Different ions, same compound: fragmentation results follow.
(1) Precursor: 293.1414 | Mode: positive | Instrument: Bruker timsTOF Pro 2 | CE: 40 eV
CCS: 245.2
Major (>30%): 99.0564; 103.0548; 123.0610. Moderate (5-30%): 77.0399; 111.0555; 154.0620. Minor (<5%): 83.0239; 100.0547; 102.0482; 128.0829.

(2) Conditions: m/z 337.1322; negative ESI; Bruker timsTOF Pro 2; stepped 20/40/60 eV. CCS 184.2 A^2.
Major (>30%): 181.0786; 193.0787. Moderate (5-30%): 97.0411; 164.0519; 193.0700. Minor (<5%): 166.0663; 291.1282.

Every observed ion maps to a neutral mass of 292.1341 from 293.1414 as [M+H]+; 292.1340 from 337.1322 as [M+HCOO]-.
formula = C14H17FN4O2
fragments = from the [M+HCOO]- precursor, 193.0787 C10H10FN2O-, 181.0786 C9H10FN2O-, 164.0519 C9H7FNO-, 97.0411 C4H5N2O-
smiles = Cc1noc(CCNC(=O)NC(C)c2ccc(F)cc2)n1
